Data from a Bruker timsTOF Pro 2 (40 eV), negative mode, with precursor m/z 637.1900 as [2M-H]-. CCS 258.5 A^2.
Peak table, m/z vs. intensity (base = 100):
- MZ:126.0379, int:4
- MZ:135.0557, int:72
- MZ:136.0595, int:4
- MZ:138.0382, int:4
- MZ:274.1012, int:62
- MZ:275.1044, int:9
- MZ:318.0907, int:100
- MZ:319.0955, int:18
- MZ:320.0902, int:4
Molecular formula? C15H17N3O3S
Annotated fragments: 138.0382 C7H8NS-, 135.0557 C7H7N2O-, 126.0379 C6H8NS-
Which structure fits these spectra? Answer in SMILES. CCc1cnc(CCNC(=O)c2ccc(C(=O)O)c(C)n2)s1
